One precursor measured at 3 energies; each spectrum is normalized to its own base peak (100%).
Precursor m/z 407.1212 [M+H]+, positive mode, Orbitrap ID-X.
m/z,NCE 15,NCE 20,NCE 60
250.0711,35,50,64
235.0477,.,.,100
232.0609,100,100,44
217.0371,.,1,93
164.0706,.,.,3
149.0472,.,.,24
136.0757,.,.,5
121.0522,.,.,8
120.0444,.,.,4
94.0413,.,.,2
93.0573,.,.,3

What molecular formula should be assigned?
C20H17F3N2O4
State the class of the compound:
Anilides
What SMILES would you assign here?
COc1cccc2c1c(O)c(C(=O)N(C)c1ccc(C(F)(F)F)cc1)c(=O)n2C
Any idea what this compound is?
Tasquinimod
